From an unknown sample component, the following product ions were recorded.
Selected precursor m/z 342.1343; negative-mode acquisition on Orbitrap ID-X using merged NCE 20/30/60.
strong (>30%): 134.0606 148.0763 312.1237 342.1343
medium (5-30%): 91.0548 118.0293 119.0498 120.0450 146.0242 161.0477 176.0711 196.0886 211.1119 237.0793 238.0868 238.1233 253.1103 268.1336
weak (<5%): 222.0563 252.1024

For [M-H]- the neutral molecule weighs 342.1343 + 1.0073 = 343.1416.
Considering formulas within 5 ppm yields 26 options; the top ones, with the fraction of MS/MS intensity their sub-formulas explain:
C19H21NO5 -1.2 ppm, 100%
C14H22ClN5O3 +1.3 ppm, 99%
C13H22N5O4P +1.9 ppm, 82%
C12H21N7O3S -3.2 ppm, 100%
C12H18FN7O4 +3.3 ppm, 82%
Equal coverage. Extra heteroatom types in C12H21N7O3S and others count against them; C19H21NO5 stands (-1.2 ppm, RDBE 10).
Top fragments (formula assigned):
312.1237 C18H18NO4-, loss of formaldehyde (CH2O)
268.1336 C17H18NO2-, loss of C2H2O3
238.1233 C16H16NO-, loss of C3H4O4
176.0711 C10H10NO2-, loss of C9H10O3
148.0763 C9H10NO-, loss of C10H10O4
134.0606 C8H8NO-, loss of C11H12O4
91.0548 C7H7-, loss of C12H13NO5
It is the C19H21NO5 compound drawn as COc1ccc(C(CO)N(C)C(=O)c2cc(C(=O)O)ccc2C)cc1.
